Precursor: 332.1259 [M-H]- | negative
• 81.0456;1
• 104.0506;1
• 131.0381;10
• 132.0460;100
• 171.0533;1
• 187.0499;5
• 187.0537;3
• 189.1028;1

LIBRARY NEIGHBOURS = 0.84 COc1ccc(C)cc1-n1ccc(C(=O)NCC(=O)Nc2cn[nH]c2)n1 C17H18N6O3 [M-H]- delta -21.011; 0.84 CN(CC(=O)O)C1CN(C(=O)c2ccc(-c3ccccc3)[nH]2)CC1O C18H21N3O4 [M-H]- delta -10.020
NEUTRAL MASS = 333.1325
CANDIDATE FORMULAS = C8H21ClFN7O4 (+1.3 ppm), C16H19N3O5 (+2.1 ppm), C19H24ClNS (+4.1 ppm); 54 CHNOPSFCl formulas within 10 ppm
FORMULA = C16H19N3O5
PRECURSOR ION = C16H18N3O5-
SMILES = COc1cc(-c2noc(CN3CCOCC3C(=O)O)n2)ccc1C
INSTRUMENT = Bruker timsTOF Pro 2
COLLISION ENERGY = 60 eV
CCS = 190.2
